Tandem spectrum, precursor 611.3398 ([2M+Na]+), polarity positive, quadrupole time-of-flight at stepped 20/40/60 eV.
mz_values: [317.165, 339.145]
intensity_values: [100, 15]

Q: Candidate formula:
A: C16H23FN2O2
